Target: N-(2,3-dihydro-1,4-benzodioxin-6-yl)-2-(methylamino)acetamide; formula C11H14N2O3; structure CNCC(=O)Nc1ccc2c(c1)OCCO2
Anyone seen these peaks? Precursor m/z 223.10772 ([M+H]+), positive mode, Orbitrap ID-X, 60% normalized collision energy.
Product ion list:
mz <- c(152.07069, 108.04427, 96.04421, 94.06497, 80.04926, 44.04934)
intensity <- c(89, 21, 63, 21, 40, 1000)
